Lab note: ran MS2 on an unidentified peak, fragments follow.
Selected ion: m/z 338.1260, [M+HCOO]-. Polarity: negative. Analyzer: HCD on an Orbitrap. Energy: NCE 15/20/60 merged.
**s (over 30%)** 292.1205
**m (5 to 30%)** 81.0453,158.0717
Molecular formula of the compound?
C16H15N5O
Top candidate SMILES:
Cc1nccn1-c1ccc(CNC(=O)c2cccnc2)cn1
